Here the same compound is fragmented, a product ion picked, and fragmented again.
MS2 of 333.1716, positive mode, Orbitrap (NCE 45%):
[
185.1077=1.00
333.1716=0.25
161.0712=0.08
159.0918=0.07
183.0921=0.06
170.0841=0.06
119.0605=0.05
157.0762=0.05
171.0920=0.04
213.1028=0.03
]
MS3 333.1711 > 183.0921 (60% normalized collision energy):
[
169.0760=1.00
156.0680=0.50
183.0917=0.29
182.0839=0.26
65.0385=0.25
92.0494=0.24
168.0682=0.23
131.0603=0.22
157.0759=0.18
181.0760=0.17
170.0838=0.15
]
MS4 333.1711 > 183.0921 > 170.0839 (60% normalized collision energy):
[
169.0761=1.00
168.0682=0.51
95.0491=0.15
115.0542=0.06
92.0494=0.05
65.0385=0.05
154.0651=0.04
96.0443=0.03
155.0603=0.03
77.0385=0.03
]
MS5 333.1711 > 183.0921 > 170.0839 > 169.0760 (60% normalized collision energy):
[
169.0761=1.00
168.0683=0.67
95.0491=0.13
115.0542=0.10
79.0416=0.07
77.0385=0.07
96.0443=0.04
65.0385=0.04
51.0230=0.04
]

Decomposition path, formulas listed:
C20H21N4O+ -(C8H10N2O)-> C12H11N2+ -(CH)-> C11H10N2+ -(H)-> C11H9N2+
- Note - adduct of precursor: [M+H]+
- Deduce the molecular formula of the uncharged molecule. C20H20N4O
- Proposed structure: n1c(C2CCN(c3nc4cc(C)ccc4o3)CC2)[nH]c2ccccc12
